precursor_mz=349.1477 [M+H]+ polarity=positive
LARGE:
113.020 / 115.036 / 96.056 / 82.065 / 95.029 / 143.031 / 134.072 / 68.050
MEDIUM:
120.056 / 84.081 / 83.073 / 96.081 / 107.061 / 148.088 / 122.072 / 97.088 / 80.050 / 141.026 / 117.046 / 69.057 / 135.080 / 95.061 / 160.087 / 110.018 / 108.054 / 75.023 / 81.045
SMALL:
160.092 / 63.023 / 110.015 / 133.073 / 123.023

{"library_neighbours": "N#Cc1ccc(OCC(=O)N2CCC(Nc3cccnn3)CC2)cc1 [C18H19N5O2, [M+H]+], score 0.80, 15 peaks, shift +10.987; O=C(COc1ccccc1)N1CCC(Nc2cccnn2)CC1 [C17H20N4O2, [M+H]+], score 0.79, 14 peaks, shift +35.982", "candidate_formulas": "C11H26ClFN4O3S (+1.7 ppm), C17H18F2N4O2 (+1.8 ppm), C15H24O9 (-4.6 ppm), C14H24F4O3S (+6.3 ppm), C20H25FS2 (+6.5 ppm); 74 CHNOPSFCl formulas within 10 ppm", "formula": "C17H18F2N4O2", "smiles": "c1ccc(NC2CCN(C(=O)COc3ccc(F)cc3F)CC2)nn1", "instrument": "Bruker timsTOF Pro 2", "collision_energy": "60 eV", "ccs": "173.9"}
